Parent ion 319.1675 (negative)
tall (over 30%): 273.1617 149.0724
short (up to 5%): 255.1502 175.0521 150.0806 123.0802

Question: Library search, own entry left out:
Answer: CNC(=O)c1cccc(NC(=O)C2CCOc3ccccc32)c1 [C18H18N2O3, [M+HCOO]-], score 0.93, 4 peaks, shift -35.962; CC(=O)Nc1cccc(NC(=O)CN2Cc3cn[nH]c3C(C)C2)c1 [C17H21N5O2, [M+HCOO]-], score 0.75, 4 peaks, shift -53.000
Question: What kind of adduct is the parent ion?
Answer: [M+HCOO]-
Question: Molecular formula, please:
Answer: C16H22N2O2
Question: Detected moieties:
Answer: amide, benzene ring
Question: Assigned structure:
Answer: Cc1ccc(C(N)=O)cc1NC(=O)C1C(C)(C)C1(C)C
Question: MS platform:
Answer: Bruker timsTOF Pro 2
Question: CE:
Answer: 20/40/60 eV combined
Question: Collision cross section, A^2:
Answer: 180.2
